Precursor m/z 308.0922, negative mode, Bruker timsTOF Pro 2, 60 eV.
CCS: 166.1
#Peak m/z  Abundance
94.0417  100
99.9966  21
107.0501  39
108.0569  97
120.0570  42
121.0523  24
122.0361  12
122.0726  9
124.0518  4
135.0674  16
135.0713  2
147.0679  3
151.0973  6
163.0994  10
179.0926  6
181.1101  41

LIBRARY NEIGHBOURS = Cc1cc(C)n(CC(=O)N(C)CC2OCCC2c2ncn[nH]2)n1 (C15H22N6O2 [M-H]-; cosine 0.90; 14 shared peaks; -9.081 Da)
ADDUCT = [M-H]-
NEUTRAL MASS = 309.0993
CANDIDATE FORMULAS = C13H16ClN5O2 (+0.7 ppm), C8H13F2N7O4 (-0.8 ppm), C11H17F6NS (+2.9 ppm), C10H16FN3O7 (+7.3 ppm), C8H18F3N3O4S (+8.0 ppm); 47 CHNOPSFCl formulas within 10 ppm
FORMULA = C13H16ClN5O2
FRAGMENTS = 181.1101 C8H13N4O-; 120.0570 C6H6N3-; 108.0569 C5H6N3-; 99.9966 C4H3ClN-; 94.0417 C4H4N3-
SMILES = CN(CC1OCCC1c1ncn[nH]1)C(=O)c1cc(Cl)c[nH]1
